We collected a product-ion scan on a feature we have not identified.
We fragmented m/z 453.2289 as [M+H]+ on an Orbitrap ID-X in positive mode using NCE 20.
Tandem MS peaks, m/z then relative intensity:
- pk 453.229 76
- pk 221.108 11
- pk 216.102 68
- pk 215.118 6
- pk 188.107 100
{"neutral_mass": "452.2212", "precursor_ion": "C28H29N4O2+", "fragments": "221.108 C15H13N2+; 216.102 C13H14NO2+; 188.107 C12H14NO+", "formula": "C28H28N4O2", "rdbe": "17", "groups": "amide, lactam, benzene ring, imidazole", "smiles": "CC(C)C(C(=O)NC(Cc1ccccc1)c1nc2ccccc2[nH]1)N1Cc2ccccc2C1=O"}
